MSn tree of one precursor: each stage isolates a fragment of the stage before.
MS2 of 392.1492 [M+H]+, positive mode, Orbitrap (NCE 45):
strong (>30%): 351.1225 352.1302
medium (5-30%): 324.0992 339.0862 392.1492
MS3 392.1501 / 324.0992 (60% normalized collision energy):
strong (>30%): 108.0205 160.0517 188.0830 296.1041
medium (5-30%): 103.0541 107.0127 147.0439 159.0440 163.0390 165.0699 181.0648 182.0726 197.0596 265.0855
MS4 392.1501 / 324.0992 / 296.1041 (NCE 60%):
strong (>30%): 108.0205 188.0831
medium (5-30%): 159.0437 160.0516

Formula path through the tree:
C23H22NO5+, minus C4H6N gives C19H16O5+, minus CO gives C18H16O4+
Question: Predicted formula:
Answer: C23H21NO5
Question: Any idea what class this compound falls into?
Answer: Isoflavonoids / Isoflav-2-enes
Question: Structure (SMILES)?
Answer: CCc1cc2c(=O)c(-c3ccc4c(c3)OCCCO4)c(C)oc2cc1OCC#N
